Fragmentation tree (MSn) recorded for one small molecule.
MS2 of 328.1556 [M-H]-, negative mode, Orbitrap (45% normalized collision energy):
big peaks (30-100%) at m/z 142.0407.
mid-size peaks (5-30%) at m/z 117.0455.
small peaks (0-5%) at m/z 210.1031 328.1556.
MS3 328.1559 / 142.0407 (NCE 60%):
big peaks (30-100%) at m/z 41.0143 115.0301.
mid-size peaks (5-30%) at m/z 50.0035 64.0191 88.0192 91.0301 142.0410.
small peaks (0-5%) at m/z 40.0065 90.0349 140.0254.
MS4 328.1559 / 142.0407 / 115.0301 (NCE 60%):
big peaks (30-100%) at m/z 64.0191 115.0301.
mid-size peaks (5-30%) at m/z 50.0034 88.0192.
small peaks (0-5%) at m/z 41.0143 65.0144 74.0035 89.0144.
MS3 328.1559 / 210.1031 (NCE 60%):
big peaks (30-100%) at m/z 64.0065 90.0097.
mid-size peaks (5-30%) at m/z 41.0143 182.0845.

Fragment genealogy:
C20H18N5-, minus C7H6N2 gives C13H12N3-
{"formula": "C20H19N5", "smiles": "Cc1cc(C)c(Nc2ccnc(Nc3ccc(C#N)cc3)n2)c(C)c1", "name": "Dapivirine"}
